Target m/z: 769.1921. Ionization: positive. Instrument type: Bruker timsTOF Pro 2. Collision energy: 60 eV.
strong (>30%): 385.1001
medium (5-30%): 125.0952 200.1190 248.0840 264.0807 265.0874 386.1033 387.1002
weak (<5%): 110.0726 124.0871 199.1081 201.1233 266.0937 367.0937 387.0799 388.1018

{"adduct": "[2M+H]+", "neutral_mass": "384.0926", "formula": "C15H20N4O4S2", "smiles": "CC(C)c1cc(NS(=O)(=O)c2ccc(S(=O)(=O)NC3CC3)cc2)[nH]n1"}
